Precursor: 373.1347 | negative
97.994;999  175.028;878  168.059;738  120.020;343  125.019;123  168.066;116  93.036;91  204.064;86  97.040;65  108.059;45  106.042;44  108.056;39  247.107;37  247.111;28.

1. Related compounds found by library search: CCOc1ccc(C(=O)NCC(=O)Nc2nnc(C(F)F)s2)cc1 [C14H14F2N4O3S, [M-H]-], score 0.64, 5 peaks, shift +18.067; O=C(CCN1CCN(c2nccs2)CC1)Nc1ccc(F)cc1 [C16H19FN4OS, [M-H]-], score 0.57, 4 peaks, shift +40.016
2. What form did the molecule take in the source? [M-H]-
3. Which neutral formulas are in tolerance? C18H22N4O3S (+1.9 ppm), C11H25ClFN6O3P (+5.7 ppm), C18H25ClF2N2S (+6.6 ppm); 103 CHNOPSFCl formulas within 10 ppm
4. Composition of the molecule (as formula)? C18H22N4O3S
5. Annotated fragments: 168.059 C7H10N3S-; 125.019 C5H5N2S-; 97.994 C3H2N2S-; 97.040 C4H5N2O-; 93.036 C6H5O-
6. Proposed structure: N(CC(=O)N1CCN(c2nccs2)CC1)C(=O)c1ccc(OCC)cc1
7. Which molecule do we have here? 4-ethoxy-N-{2-oxo-2-[4-(1,3-thiazol-2-yl)piperazin-1-yl]ethyl}benzamide
8. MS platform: Bruker timsTOF Pro 2
9. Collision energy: 40 eV
10. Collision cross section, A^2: 195.1
